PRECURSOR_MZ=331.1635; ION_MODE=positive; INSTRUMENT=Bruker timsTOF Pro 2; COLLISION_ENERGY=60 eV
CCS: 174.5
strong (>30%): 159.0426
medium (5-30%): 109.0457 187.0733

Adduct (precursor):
[M+H]+
Determine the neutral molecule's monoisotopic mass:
330.1555
Which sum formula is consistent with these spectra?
C16H21F3N2O2
Translate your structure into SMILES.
CC(C)(CNC(=O)C(C)(C)c1cccc(C(F)(F)F)c1)C(N)=O
